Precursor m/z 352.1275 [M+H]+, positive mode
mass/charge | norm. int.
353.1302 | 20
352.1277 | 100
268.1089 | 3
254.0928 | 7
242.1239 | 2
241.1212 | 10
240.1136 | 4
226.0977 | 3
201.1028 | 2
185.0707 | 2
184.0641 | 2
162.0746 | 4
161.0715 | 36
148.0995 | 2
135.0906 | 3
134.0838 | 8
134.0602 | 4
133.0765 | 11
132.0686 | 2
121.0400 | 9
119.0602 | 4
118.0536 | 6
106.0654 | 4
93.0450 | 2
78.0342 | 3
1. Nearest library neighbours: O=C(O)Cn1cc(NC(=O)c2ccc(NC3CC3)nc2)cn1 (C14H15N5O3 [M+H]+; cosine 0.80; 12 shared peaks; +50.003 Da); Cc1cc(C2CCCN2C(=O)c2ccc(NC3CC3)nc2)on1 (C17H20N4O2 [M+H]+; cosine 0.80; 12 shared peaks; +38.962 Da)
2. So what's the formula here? C17H16F3N3O2
3. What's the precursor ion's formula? C17H17F3N3O2+
4. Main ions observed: 161.0715 C9H9N2O+, 133.0765 C8H9N2+, 121.0400 C6H5N2O+
5. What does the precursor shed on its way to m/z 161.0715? C8H8F3NO
6. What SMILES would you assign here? O=C(Nc1cccc(OCC(F)(F)F)c1)c1ccc(NC2CC2)nc1
7. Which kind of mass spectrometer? Bruker timsTOF Pro 2
8. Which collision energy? 20/40/60 eV combined
9. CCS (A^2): 180.0
